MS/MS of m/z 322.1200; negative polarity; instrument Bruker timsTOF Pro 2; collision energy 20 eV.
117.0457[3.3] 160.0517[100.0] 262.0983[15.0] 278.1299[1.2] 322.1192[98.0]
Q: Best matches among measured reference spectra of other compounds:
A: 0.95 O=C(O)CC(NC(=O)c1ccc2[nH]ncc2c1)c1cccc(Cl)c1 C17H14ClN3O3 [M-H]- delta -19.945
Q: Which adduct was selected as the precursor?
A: [M-H]-
Q: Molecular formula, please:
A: C18H17N3O3
Q: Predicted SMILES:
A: Cc1ccccc1C(CC(=O)O)NC(=O)c1ccc2[nH]ncc2c1
